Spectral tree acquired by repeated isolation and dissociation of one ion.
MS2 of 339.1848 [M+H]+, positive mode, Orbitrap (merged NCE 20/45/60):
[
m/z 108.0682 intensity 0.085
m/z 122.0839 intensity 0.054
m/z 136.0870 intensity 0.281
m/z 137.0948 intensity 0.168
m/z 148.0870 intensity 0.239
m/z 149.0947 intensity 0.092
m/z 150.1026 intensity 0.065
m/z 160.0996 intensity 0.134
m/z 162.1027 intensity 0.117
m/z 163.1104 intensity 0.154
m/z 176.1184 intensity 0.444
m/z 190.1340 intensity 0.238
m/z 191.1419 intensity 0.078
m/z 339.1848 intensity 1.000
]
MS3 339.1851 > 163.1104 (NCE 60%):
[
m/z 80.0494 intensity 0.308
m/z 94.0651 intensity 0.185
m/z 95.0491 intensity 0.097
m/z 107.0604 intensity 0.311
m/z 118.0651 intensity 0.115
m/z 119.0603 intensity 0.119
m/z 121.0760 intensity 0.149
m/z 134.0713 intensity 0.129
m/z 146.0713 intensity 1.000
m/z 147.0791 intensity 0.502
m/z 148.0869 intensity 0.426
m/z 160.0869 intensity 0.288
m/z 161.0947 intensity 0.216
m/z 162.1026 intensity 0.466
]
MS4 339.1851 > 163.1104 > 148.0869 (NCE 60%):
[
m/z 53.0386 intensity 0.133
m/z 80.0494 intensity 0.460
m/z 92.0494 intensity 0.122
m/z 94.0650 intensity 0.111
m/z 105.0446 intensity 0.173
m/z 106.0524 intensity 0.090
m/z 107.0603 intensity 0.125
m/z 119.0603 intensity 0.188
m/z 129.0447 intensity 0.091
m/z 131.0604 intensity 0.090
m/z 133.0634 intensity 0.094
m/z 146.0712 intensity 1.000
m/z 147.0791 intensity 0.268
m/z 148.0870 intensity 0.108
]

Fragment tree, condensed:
C16H27N4O2S+ -(C7H14NO2S)-> C9H13N3+ -(CH3)-> C8H10N3+
1. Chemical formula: C16H26N4O2S
2. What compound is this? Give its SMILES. Cc1ncnc(N2CCC(S(=O)(=O)N3CCCCC3)CC2)c1C
